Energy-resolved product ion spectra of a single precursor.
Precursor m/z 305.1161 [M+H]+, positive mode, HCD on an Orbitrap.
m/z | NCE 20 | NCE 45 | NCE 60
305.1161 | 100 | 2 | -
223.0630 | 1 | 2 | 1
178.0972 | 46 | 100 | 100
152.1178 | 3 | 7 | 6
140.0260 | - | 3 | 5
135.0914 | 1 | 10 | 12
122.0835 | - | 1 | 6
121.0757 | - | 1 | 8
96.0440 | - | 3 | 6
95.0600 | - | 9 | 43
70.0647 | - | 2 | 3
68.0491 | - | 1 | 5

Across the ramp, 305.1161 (C15H18ClN4O+) is the base peak at the low end and 178.0972 (C9H12N3O+) at the high end.
{"fragments": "178.0972 C9H12N3O+; 135.0914 C8H11N2+; 95.0600 C5H7N2+", "formula": "C15H17ClN4O", "smiles": "Cc1cnn(CC2CN(C(=O)Nc3ccccc3Cl)C2)c1"}
